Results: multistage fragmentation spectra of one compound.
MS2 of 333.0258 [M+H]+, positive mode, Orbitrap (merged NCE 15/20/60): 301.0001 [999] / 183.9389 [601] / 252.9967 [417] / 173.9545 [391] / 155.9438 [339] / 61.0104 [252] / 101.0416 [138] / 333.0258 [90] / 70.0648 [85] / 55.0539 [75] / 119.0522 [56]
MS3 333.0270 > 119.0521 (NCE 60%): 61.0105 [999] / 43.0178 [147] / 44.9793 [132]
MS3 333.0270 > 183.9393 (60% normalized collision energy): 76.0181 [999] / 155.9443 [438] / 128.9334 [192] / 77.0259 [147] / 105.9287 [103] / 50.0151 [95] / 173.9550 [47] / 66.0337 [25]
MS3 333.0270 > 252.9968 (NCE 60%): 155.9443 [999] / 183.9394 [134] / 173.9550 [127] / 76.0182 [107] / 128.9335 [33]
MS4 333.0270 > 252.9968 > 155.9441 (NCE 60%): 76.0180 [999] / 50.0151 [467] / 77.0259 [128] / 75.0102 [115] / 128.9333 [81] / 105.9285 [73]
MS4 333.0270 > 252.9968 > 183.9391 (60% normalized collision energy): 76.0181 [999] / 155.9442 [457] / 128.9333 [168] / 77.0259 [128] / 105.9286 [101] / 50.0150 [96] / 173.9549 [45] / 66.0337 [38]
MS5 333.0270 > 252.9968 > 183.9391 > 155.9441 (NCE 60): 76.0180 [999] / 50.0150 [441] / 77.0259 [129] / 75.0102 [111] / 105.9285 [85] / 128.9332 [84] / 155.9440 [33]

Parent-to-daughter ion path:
C12H18BrN2O2S+ -(C7H7BrN2O)-> C5H11OS+
C12H18BrN2O2S+ -(C6H15NOS)-> C6H3BrNO+
C12H18BrN2O2S+ -(C2H8OS)-> C10H10BrN2O+ -(C5H7NO)-> C5H3BrN+
C12H18BrN2O2S+ -(C2H8OS)-> C10H10BrN2O+ -(C4H7N)-> C6H3BrNO+ -(CO)-> C5H3BrN+
- Give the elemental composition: C12H17BrN2O2S
- Compound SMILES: C(CSC)C(CNC(=O)c1cncc(Br)c1)OC
